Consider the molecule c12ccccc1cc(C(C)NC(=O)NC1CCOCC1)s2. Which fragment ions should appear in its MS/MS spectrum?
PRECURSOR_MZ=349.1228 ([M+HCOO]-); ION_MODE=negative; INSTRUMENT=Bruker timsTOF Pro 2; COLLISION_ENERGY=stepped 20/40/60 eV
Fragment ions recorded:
[133.011,100%] C8H5S-, [223.023,3%], [302.997,12%], [303.118,73%] C16H19N2O2S-
CCS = 188.3
